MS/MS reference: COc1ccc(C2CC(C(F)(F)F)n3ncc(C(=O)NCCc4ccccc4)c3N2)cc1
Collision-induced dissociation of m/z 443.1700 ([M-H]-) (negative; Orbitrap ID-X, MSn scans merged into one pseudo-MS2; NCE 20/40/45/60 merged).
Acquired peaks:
#mz,Abundance,ion
92.0255,0.22,C4H2N3-
118.0299,0.80,C7H4NO-
135.0312,0.42,C5H3N4O-
227.0574,0.40,
243.0887,1.00,C12H11N4O2-
319.1010,0.51,C15H13F2N4O2-
347.1512,0.91,C20H19N4O2-
443.1706,0.36,C23H22F3N4O2-
